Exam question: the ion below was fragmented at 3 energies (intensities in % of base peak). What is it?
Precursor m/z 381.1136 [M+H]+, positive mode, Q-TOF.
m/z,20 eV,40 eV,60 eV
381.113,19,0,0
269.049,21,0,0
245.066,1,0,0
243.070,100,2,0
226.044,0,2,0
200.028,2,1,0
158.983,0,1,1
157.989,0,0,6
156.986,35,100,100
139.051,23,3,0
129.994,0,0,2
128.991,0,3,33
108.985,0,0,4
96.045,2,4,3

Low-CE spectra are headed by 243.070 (C11H13ClFN2O+); high-CE spectra are headed by 156.986 (C7H3ClFO+).
Question: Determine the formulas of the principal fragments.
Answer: 269.049 C12H11ClFN2O2+, 243.070 C11H13ClFN2O+, 156.986 C7H3ClFO+, 128.991 C6H3ClF+
Question: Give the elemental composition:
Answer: C17H18ClFN4O3
Question: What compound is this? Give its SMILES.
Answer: Cc1cc(CNC(=O)N2CCN(C(=O)c3ccc(F)cc3Cl)CC2)no1
Question: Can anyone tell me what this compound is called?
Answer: 4-(2-chloro-4-fluorobenzoyl)-N-[(5-methyl-1,2-oxazol-3-yl)methyl]piperazine-1-carboxamide
